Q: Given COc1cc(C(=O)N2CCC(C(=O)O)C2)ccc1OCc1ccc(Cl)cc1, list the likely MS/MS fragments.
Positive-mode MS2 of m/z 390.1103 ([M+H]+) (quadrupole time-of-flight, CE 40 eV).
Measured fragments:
Product m/z,RA,ion
275.048,0.03,C15H12ClO3+
264.087,0.02,C13H14NO5+
150.032,0.05,
149.024,0.08,C8H5O3+
125.016,1.00,C7H6Cl+
122.037,0.23,
121.029,0.02,C7H5O2+
116.071,0.07,C5H10NO2+
98.061,0.04,C5H8NO+
CCS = 198.0
